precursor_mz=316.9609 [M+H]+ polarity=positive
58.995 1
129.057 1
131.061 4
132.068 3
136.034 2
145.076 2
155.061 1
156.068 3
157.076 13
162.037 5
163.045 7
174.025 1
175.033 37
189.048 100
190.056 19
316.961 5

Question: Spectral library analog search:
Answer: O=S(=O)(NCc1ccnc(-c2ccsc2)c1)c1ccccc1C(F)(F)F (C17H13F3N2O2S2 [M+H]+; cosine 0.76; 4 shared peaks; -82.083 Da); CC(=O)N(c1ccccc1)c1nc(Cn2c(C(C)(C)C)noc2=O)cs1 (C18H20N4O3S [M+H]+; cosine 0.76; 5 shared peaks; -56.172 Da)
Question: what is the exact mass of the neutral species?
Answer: 315.9531
Question: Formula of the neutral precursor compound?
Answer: C10H9IN2S
Question: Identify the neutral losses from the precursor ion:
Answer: I (an iodine radical) to 190.056, HI (hydrogen iodide) to 189.048
Question: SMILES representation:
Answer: Cc1sc(C)c(-c2ccncn2)c1I
Question: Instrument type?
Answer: Orbitrap ID-X
Question: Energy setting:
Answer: NCE 45
